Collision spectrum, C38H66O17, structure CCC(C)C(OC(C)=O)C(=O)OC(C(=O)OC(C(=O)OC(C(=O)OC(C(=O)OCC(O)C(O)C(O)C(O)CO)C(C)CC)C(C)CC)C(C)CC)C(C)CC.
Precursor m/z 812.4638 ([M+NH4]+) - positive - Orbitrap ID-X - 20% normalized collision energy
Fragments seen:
69.0698 14 [C5H9+], 111.0440 5 [C6H7O2+], 129.0546 7 [C6H9O3+], 129.0910 40 [C7H13O2+], 157.0860 55 [C8H13O3+], 173.1540 6 [C10H21O2+], 189.0760 4 [C8H13O5+], 229.1438 10 [C12H21O4+], 271.1544 100 [C14H23O5+], 343.2116 14 [C18H31O6+], 385.2223 55 [C20H33O7+], 499.2897 6 [C26H43O9+]
